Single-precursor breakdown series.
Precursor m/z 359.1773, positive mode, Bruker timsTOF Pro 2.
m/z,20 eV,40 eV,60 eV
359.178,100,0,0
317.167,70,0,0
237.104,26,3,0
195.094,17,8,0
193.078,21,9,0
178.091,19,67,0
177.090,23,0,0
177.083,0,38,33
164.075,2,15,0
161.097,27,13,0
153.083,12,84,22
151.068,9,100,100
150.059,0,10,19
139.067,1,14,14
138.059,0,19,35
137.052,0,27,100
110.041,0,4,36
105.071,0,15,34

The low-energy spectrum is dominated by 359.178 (C20H24FN2O3+), the high-energy spectrum by 151.068 (C8H8FN2+).
{"adduct": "[M+H]+", "formula": "C20H23FN2O3", "smiles": "Cc1ccc(OCC(O)CN2CCC(=O)Nc3cc(F)ccc32)c(C)c1"}
